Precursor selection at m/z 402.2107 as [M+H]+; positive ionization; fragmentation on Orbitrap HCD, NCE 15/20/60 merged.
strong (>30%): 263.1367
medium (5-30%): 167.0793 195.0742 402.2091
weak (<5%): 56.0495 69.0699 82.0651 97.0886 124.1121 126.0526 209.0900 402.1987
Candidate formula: C18H26F3N5O2
Propose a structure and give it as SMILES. c1(N(C)CC2CCN(C3CCN(CC(F)(F)F)C3=O)CC2)nccnc1OC
